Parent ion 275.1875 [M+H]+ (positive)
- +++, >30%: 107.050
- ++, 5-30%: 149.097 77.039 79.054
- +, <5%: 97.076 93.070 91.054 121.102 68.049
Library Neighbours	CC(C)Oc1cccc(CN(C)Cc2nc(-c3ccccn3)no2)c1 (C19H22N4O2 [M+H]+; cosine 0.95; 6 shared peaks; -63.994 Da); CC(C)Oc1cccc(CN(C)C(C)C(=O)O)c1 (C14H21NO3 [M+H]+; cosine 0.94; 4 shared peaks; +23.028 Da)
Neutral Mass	274.1794
Formula	C15H22N4O
Fragments	149.097 C10H13O+; 107.050 C7H7O+; 77.039 C6H5+
Name	methyl[(1-methyl-1H-1,2,3-triazol-4-yl)methyl]{[3-(propan-2-yloxy)phenyl]methyl}amine
Smiles	CC(C)Oc1cccc(CN(C)Cc2cn(C)nn2)c1
Instrument	Bruker timsTOF Pro 2
Collision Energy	40 eV
Ccs	171.2
